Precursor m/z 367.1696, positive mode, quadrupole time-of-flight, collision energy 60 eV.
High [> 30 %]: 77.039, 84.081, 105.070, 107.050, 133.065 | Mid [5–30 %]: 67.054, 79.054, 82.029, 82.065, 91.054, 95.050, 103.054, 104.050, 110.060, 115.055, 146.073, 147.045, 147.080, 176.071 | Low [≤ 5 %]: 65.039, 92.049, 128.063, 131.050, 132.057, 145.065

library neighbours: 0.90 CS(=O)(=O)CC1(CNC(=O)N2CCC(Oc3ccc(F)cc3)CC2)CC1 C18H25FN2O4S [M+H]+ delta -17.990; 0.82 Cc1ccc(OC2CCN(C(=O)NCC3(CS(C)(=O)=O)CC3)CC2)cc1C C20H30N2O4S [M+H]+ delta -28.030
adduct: [M+H]+
neutral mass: 366.1613
candidate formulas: C12H25F3N2O7 (+2.6 ppm), C18H26N2O4S (+2.7 ppm), C17H29Cl2FN2O (-4.8 ppm), C13H27ClN6O2S (+5.1 ppm); 74 CHNOPSFCl formulas within 10 ppm
formula: C18H26N2O4S
fragments: 107.050 C7H7O+; 84.081 C5H10N+; 77.039 C6H5+
diagnostic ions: 84.081 = tetrahydropyridinium (piperidine type), 77.039 = phenyl
smiles: CS(=O)(=O)CC1(CNC(=O)N2CCC(Oc3ccccc3)CC2)CC1
name: N-{[1-(methanesulfonylmethyl)cyclopropyl]methyl}-4-phenoxypiperidine-1-carboxamide
